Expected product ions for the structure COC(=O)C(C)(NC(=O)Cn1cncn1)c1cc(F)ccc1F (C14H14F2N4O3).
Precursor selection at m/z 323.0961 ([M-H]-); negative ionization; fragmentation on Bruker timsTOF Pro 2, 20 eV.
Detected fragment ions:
│ m/z │ Relative intensity │ Annotation │
│ 68.0263 │ 98 │ C2H2N3- │
│ 107.0367 │ 1000 │ C4H3N4- │
│ 113.0205 │ 81 │ C6H3F2- │
│ 162.0363 │ 518 │ C9H5FNO- │
│ 182.0428 │ 157 │ C9H6F2NO- │
│ 195.0464 │ 95 │  │
│ 202.0310 │ 74 │ C11H5FNO2- │
│ 228.0578 │ 85 │ C12H7FN3O- │
│ 243.0690 │ 444 │ C12H8FN4O- │
│ 271.0628 │ 60 │ C13H8FN4O2- │
│ 291.0700 │ 191 │ C13H9F2N4O2- │
│ 323.0959 │ 457 │ C14H13F2N4O3- │
Ion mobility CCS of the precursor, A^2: 169.8
